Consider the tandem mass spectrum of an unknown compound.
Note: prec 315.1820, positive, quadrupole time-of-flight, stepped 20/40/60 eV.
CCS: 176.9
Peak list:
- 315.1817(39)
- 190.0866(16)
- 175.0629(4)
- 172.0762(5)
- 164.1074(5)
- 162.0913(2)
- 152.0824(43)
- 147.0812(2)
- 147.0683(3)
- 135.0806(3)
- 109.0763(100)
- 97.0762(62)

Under [M+H]+, neutral M equals 315.1820 - 1.0073 = 314.1747 Da.
Accurate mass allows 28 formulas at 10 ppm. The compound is C17H22N4O2 (+1.4 ppm, 9 rings plus double bonds).
Reading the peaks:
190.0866 C11H12NO2+, loss of C6H11N3
172.0762 C11H10NO+, loss of C6H13N3O
164.1074 C10H14NO+, loss of C7H9N3O
152.0824 C7H10N3O+, loss of C10H13NO
135.0806 C9H11O+, loss of C8H12N4O
109.0763 C6H9N2+, loss of C11H14N2O2
97.0762 C5H9N2+, loss of C12H14N2O2
Annotation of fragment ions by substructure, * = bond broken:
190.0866 *C(=O)N1CCc2ccc(OC)cc2C1
164.1074 *N1CCc2ccc(OC)cc2C1
152.0824 *C(=O)NCc1cnn(C)c1C
109.0763 *Cc1cnn(C)c1C
Assigned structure COc1ccc2c(c1)CN(C(=O)NCc1cnn(C)c1C)CC2; molecular formula C17H22N4O2.
